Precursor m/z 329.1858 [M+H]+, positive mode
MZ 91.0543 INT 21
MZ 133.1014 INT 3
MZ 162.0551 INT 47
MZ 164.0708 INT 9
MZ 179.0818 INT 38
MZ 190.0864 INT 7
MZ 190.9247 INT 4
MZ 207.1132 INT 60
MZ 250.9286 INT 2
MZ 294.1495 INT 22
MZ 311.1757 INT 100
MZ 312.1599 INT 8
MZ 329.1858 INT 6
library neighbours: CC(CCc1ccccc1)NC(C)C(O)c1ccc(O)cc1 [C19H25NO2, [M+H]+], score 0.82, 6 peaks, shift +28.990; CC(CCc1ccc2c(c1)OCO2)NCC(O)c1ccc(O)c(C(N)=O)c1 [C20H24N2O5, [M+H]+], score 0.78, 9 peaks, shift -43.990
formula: C19H24N2O3
fragments: 311.1757 C19H23N2O2+, 294.1495 C19H20NO2+, 207.1132 C11H15N2O2+, 179.0818 C9H11N2O2+, 162.0551 C9H8NO2+
class: Benzenoids > Benzene and substituted derivatives > Benzoic acids and derivatives
smiles: CC(CCc1ccccc1)NCC(O)c1ccc(O)c(C(N)=O)c1
name: labetalol
instrument: Orbitrap ID-X
collision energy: NCE 20%
